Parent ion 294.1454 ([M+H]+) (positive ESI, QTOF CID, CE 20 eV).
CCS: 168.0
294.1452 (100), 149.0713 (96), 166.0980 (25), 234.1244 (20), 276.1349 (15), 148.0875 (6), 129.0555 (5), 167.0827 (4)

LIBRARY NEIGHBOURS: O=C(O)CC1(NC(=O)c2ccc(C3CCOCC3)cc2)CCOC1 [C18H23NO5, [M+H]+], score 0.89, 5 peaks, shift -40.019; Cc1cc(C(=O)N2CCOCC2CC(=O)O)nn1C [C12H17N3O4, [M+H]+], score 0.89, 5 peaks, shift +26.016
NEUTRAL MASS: 293.1376
CANDIDATE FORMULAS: C14H19N3O4 (+1.9 ppm), C15H15N7 (-2.6 ppm), C11H23N3O4S (-9.6 ppm); 20 CHNOPSFCl formulas within 10 ppm
FORMULA: C14H19N3O4
FRAGMENTS: 276.1349 C14H18N3O3+, 234.1244 C12H16N3O2+, 166.0980 C8H12N3O+, 149.0713 C8H9N2O+, 148.0875 C8H10N3+
NEUTRAL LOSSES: H2O (water) to 276.1349, C2H4O2 (acetic acid) to 234.1244
SMILES: Cn1nc(C(=O)NC2(CC(=O)O)CCOC2)cc1C1CC1
NAME: 2-[3-(5-cyclopropyl-1-methyl-1H-pyrazole-3-amido)oxolan-3-yl]acetic acid
